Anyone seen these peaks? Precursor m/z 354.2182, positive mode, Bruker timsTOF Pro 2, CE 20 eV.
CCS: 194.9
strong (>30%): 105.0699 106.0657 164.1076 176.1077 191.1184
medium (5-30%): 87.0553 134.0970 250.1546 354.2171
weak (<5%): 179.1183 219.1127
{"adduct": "[M+H]+", "formula": "C21H27N3O2", "groups": "amide, urea, benzene ring", "name": "2-methyl-N-[4-({[methyl(1-phenylethyl)carbamoyl]amino}methyl)phenyl]propanamide", "smiles": "CC(C)C(=O)Nc1ccc(CNC(=O)N(C)C(C)c2ccccc2)cc1"}
